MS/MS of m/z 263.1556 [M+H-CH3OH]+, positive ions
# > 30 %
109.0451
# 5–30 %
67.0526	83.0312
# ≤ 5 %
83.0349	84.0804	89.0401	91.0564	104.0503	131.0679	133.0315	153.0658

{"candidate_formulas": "C16H23FN2O2 (+0.6 ppm), C17H27O2P (-1.1 ppm), C11H24ClFN6 (+3.5 ppm), C19H22N2O (+4.5 ppm); 14 CHNOPSFCl formulas within 10 ppm", "formula": "C16H23FN2O2", "fragments": "133.0315 C8H4FN+; 109.0451 C7H6F+; 67.0526 C5H7+", "smiles": "COCCC1(CNC(=O)NCc2ccc(F)cc2)CCC1", "instrument": "Bruker timsTOF Pro 2", "collision_energy": "60 eV", "ccs": "159.9"}
